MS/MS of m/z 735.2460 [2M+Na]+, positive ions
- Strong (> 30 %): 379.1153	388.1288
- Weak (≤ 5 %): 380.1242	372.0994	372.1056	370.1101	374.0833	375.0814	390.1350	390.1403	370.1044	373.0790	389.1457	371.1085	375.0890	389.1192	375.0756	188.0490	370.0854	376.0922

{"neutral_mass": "356.1273", "formula": "C21H16N4O2", "smiles": "O=C1CC(c2nc(-c3cccnc3)no2)CN1c1cccc2ccccc12", "instrument": "Bruker timsTOF Pro 2", "collision_energy": "20/40/60 eV combined", "ccs": "255.6"}
